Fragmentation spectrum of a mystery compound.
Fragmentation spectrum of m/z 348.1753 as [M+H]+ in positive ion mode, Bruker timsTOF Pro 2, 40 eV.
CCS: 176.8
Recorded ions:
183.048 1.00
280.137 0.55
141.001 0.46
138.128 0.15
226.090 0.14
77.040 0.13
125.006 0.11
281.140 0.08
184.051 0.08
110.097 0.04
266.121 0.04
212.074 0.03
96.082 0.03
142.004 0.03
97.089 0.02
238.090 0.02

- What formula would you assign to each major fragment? 280.137 C15H22NO2S+; 183.048 C9H11O2S+; 141.001 C6H5O2S+
- Any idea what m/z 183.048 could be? C9H11O2S+
- Which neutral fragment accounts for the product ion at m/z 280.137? C3H4N2
- Formula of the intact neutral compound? C18H25N3O2S
- Suggested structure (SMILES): O=S(=O)(CCCN1CCCCC1Cn1cccn1)c1ccccc1
